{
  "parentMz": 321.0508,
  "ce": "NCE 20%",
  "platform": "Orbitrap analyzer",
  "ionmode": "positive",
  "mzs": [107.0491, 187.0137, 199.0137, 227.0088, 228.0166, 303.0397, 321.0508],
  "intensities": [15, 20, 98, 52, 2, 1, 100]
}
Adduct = [M+H]+
Candidate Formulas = C17H8N2O5 (+0.6 ppm), C11H22Cl2O2S2 (-0.9 ppm), C15H10F2N2O2S (+1.3 ppm); 46 CHNOPSFCl formulas within 5 ppm
Formula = C15H10F2N2O2S
Fragments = 227.0088 C9H5F2N2OS+; 199.0137 C8H5F2N2S+; 187.0137 C7H5F2N2S+
Rdbe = 11
Smiles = O=C(COc1ccccc1)Nc1nc2c(F)cc(F)cc2s1
